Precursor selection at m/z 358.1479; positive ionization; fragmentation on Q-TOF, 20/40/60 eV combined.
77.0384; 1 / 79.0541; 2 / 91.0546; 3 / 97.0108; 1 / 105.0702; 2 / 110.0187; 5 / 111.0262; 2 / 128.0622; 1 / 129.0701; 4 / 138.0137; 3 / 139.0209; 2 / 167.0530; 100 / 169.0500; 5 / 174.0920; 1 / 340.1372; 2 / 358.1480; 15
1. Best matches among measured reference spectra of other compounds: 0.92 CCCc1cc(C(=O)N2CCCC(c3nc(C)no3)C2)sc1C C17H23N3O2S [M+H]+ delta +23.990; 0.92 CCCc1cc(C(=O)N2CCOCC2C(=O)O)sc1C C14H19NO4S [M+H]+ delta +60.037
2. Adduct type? [M+H]+
3. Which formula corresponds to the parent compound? C20H23NO3S
4. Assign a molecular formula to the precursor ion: C20H24NO3S+
5. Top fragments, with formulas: 167.0530 C9H11OS+, 129.0701 C10H9+, 110.0187 C6H6S+
6. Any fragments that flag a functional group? 91.0546 = benzyl/tropylium
7. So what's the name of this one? rac-(3R,4R)-1-(5-methyl-4-propylthiophene-2-carbonyl)-4-phenylpyrrolidine-3-carboxylic acid
8. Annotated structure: CCCc1cc(C(=O)N2CC(C(=O)O)C(c3ccccc3)C2)sc1C
